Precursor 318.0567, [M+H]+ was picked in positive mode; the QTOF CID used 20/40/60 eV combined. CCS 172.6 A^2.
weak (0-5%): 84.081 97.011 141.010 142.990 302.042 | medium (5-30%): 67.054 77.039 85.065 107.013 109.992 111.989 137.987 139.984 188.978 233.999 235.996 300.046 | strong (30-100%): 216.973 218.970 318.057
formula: C13H16ClNO4S
precursor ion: C13H17ClNO4S+
fragments: 233.999 C8H9ClNO3S+, 216.973 C8H6ClO3S+, 85.065 C5H9O+
diagnostic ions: 77.039 = phenyl
smiles: CS(=O)(=O)c1ccc(Cl)c(C(=O)NCC2CCCO2)c1
